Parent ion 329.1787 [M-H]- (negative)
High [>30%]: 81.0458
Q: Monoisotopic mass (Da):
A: 330.1856
Q: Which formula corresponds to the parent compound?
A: C18H23FN4O
Q: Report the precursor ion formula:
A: C18H22FN4O-
Q: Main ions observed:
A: 81.0458 C4H5N2-
Q: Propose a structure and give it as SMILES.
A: CCn1nc(C)cc1C(=O)NC1CCN(c2cccc(F)c2)CC1
Q: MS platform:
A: Bruker timsTOF Pro 2
Q: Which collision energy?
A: 40 eV
Q: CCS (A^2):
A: 187.3
